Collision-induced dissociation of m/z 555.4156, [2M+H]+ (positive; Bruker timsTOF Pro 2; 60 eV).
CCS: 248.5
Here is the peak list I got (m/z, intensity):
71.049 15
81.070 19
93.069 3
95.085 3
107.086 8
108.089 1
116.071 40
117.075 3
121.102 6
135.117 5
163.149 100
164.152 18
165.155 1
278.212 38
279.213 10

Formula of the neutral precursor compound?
C17H27NO2
Assign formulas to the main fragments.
278.212 C17H28NO2+; 163.149 C12H19+; 116.071 C5H10NO2+
In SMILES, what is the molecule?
CC(NC(=O)C1CCCO1)C12CC3CC(CC(C3)C1)C2
